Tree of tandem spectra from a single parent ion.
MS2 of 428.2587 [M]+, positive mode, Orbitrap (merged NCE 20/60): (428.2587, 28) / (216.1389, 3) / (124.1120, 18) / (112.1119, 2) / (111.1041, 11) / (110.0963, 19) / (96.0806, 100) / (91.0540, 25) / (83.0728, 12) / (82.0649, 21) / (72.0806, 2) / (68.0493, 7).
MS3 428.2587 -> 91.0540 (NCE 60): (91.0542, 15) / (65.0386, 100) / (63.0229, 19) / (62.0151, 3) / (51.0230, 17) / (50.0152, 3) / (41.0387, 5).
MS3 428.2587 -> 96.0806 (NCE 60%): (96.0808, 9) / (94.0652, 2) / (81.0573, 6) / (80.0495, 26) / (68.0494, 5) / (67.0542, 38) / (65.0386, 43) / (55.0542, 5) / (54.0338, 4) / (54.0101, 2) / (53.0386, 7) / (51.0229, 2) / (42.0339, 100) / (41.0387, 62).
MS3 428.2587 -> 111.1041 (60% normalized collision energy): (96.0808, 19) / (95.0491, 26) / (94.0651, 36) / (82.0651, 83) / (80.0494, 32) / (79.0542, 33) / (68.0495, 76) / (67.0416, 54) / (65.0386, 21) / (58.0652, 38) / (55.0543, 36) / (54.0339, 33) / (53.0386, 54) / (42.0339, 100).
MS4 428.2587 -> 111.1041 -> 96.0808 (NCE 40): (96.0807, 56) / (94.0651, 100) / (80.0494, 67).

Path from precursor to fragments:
C29H34NO2+ -(C22H27NO2)-> C7H7+
C29H34NO2+ -(C22H21O2)-> C7H13N+ -(CH3)-> C6H10N+
Give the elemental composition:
C29H34NO2+
Which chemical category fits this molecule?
Benzenoids > Benzene and substituted derivatives > Diphenylmethanes
So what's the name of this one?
Umeclidinium
Give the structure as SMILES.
OC(c1ccccc1)(c1ccccc1)C12CC[N+](CCOCc3ccccc3)(CC1)CC2
